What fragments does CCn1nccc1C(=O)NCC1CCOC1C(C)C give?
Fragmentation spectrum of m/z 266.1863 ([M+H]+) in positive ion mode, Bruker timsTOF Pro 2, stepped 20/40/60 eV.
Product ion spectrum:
67.054 <5>; 95.024 <92>; 109.101 <11>; 112.051 <11>; 123.055 <9>;
124.051 <11>; 238.156 <5>; 266.187 <100>
CCS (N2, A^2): 167.2
